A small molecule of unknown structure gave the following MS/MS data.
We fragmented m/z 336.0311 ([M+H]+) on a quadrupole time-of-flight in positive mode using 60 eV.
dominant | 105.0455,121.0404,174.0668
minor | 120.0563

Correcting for [M+H]+, the parent compound comes out at 336.0311 - 1.0073 = 335.0238 Da.
Of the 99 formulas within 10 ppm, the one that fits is C15H11Cl2N3O2 (+3.0 ppm, RDBE 11).
My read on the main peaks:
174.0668 C9H8N3O+, loss of C6H4Cl2O
120.0563 C6H6N3+, loss of C9H6Cl2O2
Suggested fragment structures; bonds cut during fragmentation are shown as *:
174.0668 *C(C)c1nc(-c2ccncc2)no1
Answer: C15H11Cl2N3O2, CC(Oc1ccc(Cl)cc1Cl)c1nc(-c2ccncc2)no1
